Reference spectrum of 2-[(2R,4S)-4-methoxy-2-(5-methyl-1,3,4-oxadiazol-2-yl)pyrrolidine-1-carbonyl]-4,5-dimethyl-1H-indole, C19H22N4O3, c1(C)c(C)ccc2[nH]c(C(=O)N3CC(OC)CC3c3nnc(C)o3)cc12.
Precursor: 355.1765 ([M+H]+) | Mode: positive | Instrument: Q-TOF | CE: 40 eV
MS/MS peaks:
# big peaks
172.0763
# mid-size peaks
117.0700	144.0812
CCS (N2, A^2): 267.3
